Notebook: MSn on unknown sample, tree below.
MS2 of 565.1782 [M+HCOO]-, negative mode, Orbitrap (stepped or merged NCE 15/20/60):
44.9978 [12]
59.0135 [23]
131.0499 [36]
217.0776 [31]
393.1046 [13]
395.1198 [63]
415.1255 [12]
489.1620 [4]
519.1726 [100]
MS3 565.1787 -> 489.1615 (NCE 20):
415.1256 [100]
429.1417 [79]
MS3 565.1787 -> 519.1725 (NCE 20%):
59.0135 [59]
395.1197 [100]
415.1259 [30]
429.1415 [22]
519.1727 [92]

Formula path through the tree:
C27H28F3N2O8- -(CH2O2)-> C26H26F3N2O6-
1. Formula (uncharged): C26H27F3N2O6
2. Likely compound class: N-alkylindoles
3. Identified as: Tezacaftor
4. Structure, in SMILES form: CC(C)(CO)c1cc2cc(NC(=O)C3(c4ccc5c(c4)OC(F)(F)O5)CC3)c(F)cc2n1CC(O)CO
